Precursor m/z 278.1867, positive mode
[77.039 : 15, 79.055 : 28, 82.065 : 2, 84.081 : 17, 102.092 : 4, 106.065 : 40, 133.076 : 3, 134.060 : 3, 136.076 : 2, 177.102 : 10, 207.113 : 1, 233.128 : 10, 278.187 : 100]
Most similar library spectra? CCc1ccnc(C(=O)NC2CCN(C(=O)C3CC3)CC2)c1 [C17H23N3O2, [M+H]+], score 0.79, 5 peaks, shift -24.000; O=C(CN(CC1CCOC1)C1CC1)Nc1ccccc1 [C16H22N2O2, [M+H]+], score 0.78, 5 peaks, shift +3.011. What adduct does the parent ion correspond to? [M+H]+. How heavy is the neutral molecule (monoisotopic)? 277.1790. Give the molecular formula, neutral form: C15H23N3O2. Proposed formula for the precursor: C15H24N3O2+. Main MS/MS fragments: 106.065 C7H8N+, 84.081 C5H10N+, 77.039 C6H5+. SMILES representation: CCc1cccc(C(=O)N2CCOC(CN(C)C)C2)n1. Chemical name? {[4-(6-ethylpyridine-2-carbonyl)morpholin-2-yl]methyl}dimethylamine. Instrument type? Bruker timsTOF Pro 2. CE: stepped 20/40/60 eV. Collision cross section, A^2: 163.9.
